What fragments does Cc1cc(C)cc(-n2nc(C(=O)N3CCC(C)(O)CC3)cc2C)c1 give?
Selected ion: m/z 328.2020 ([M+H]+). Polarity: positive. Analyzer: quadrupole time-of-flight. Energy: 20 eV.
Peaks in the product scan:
moz 213.103 rel_int 100.0
moz 242.130 rel_int 85.2
moz 328.202 rel_int 82.7
moz 310.192 rel_int 79.5
moz 230.130 rel_int 29.8
moz 231.118 rel_int 13.2
CCS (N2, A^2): 188.5
